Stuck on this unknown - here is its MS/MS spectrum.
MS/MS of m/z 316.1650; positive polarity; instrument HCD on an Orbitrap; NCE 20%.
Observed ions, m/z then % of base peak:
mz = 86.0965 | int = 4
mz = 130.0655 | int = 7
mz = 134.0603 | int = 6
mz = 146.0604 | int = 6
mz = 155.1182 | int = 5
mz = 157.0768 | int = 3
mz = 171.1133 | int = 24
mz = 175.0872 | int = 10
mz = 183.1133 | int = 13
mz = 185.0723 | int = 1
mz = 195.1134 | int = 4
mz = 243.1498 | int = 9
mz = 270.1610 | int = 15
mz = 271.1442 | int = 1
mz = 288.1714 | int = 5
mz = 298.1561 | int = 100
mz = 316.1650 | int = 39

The [M+H]+ assignment implies a neutral mass of 316.1650 - 1.0073 = 315.1577 Da.
Even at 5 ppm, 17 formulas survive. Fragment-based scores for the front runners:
C17H21N3O3 -1.8 ppm, 99%
C8H23FN7O3P -2.2 ppm, 96%
C10H21N9OS -4.0 ppm, 65%
Coverage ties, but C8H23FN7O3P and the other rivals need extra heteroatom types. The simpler C17H21N3O3 is right (-1.8 ppm; RDBE 9).
Sub-formulas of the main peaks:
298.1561 C17H20N3O2+, loss of water (H2O)
270.1610 C16H20N3O+, loss of CH2O2
243.1498 C15H19N2O+, loss of C2H3NO2
183.1133 C9H15N2O2+, loss of C8H7NO
175.0872 C10H11N2O+, loss of C7H11NO2
171.1133 C8H15N2O2+, loss of C9H7NO
146.0604 C9H8NO+, loss of C8H14N2O2
134.0603 C8H8NO+, loss of C9H14N2O2
130.0655 C9H8N+, loss of C8H14N2O3
Parts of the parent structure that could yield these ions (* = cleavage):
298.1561 *C12CC3C(=O)NC(CC(C)C)C(=O)N3C1Nc1ccccc12
183.1133 *CC1C(=O)NC(CC(C)C)C(=O)N1*
175.0872 *C1CC2(O)c3ccccc3NC2N1*
171.1133 *C1C(=O)NC(CC(C)C)C(=O)N1*
We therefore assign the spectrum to CC(C)CC1NC(=O)C2CC3(O)c4ccccc4NC3N2C1=O, a compound of formula C17H21N3O3.
Compound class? Indoles and derivatives / Pyrroloindoles
